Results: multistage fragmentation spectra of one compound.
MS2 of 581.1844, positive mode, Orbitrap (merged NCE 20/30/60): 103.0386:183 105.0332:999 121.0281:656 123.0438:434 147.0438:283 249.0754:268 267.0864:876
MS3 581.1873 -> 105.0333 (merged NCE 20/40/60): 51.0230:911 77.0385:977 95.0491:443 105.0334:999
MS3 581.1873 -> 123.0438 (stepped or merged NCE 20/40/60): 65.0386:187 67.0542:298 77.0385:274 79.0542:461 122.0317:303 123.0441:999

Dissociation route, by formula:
C27H33O14+ -(C20H28O13)-> C7H5O+
C27H33O14+ -(C20H26O12)-> C7H7O2+
Question: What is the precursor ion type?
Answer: [M+H]+
Question: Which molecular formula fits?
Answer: C27H32O14
Question: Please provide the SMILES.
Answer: O=C(OCC1OC(Oc2ccc(O)cc2COC(=O)C2(O)C(O)CCC(O)C2O)C(O)C(O)C1O)c1ccccc1
